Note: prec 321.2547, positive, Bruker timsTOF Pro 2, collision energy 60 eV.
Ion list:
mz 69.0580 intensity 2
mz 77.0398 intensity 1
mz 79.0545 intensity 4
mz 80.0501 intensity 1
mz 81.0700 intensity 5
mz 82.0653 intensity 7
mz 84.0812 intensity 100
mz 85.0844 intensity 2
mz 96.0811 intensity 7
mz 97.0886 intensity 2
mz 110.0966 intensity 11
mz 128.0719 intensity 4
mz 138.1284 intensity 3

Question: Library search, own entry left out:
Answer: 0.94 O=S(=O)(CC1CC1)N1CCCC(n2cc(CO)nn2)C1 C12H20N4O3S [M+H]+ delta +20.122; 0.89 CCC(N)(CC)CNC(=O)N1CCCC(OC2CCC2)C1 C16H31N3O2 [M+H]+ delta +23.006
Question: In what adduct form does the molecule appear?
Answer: [M+H]+
Question: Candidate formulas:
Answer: C16H33FN2O3 (-0.3 ppm), C17H37O3P (-1.9 ppm), C19H32N2O2 (+3.3 ppm), C14H33ClN6 (+5.9 ppm), C16H36N2O2S (-7.3 ppm); 10 CHNOPSFCl formulas within 10 ppm
Question: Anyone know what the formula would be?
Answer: C19H32N2O2
Question: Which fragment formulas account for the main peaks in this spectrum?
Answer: 110.0966 C7H12N+; 84.0812 C5H10N+; 82.0653 C5H8N+
Question: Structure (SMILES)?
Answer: O=C(NC1CC1C1CCCCC1)N1CCCC(OC2CCC2)C1
Question: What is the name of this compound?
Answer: 3-cyclobutoxy-N-[(1R,2S)-2-cyclohexylcyclopropyl]piperidine-1-carboxamide
